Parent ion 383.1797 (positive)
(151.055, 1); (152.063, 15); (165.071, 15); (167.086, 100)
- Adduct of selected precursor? [M+H]+
- Anyone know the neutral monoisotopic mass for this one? 382.1715
- Neutral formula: C22H26N2O2S
- Best-matching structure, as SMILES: c1ccccc1C(SCC(=O)NCCC(=O)N1CCCC1)c1ccccc1
- Instrument: Bruker timsTOF Pro 2
- Which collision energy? stepped 20/40/60 eV
- Collision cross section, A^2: 194.5
